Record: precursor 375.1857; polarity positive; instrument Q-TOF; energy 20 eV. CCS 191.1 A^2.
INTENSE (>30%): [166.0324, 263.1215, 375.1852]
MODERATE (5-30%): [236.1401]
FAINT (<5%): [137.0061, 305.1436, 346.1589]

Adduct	[M+H]+
Formula	C19H26N4O2S
Groups	amide, secondary amine, thiophene
Name	2-[5-(propan-2-yl)-1,2,4-oxadiazol-3-yl]-1-{4H,5H,6H,7H-thieno[3,2-c]pyridine-2-carbonyl}azepane
Smiles	CC(C)c1nc(C2CCCCCN2C(=O)c2cc3c(s2)CCNC3)no1
